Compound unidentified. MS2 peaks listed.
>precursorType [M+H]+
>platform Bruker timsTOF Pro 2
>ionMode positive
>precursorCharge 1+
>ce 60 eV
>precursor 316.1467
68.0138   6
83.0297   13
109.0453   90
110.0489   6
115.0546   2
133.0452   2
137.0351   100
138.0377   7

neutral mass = 315.1383
precursor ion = C17H19FN3O2+
formula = C17H18FN3O2
rdbe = 10
smiles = O=C(NCC1(c2cccc(F)c2)CCC1)c1cc2n(n1)CCO2
